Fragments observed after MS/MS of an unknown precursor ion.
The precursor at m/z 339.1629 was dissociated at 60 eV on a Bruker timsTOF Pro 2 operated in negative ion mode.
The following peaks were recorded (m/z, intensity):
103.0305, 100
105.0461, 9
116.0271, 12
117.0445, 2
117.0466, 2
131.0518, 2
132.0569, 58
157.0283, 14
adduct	[M-H]-
neutral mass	340.1699
fragments	157.0283 C8H3N3O-; 132.0569 C7H6N3-; 105.0461 C6H5N2-; 103.0305 C6H3N2-
formula	C19H21FN4O
rdbe	11
smiles	CN(CC(=O)NCC(C)(C)c1ccc(F)cc1)c1ccc(C#N)cn1
